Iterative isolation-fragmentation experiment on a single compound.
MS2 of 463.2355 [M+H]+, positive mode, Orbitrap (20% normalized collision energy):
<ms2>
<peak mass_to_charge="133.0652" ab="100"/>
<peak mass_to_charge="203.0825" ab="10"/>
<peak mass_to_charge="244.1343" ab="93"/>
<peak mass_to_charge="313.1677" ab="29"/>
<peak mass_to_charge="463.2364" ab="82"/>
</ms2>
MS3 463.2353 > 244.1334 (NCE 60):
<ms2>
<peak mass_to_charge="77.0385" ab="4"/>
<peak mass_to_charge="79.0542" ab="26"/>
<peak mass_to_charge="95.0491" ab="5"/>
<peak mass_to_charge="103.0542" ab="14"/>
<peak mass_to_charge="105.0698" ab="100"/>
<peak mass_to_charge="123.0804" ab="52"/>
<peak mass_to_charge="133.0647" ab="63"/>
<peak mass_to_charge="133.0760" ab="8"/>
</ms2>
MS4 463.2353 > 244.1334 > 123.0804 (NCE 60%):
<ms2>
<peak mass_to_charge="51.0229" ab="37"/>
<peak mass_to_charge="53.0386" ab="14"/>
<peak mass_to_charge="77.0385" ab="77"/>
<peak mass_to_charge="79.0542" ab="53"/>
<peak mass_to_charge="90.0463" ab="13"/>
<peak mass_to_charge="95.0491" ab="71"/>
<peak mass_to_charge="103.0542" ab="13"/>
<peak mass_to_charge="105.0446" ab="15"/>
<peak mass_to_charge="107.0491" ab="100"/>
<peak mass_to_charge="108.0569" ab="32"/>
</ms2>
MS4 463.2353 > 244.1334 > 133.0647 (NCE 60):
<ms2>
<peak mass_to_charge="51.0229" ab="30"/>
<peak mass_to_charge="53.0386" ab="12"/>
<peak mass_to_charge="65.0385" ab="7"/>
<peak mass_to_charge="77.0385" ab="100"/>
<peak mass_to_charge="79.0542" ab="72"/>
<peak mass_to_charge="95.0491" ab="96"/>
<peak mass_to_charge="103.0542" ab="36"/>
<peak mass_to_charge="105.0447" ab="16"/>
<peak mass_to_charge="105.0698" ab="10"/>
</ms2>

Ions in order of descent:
C26H31N4O4+ -(C11H13N3O2)-> C15H18NO2+ -(C6H9NO)-> C9H9O+
1. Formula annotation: C26H30N4O4
2. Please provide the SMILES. C1(=O)NC(=O)NC1(C)c1cccc(CNC(=O)C2CCCN(C(=O)c3cc(C)cc(C)c3)C2)c1
